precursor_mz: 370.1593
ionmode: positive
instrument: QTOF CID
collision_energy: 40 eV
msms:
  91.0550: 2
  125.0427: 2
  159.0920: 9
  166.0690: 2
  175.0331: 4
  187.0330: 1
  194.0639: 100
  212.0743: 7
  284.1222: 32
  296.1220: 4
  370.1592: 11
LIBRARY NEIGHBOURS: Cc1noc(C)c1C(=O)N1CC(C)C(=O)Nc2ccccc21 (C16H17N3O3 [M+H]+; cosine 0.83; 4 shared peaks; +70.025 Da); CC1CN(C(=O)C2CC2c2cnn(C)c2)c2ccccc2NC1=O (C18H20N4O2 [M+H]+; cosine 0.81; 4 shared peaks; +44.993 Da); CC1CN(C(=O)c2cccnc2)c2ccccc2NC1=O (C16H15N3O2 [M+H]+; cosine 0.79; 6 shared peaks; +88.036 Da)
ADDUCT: [M+H]+
NEUTRAL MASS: 369.1511
FORMULA: C20H23N3O2S
FRAGMENTS: 296.1220 C17H18N3S+; 284.1222 C16H18N3S+; 194.0639 C10H12NOS+; 175.0331 C9H7N2S+; 159.0920 C10H11N2+
RDBE: 11
GROUPS: amide, lactam, benzene ring, thiazole
SMILES: CC1CN(C(=O)c2csc(C3CCCCC3)n2)c2ccccc2NC1=O
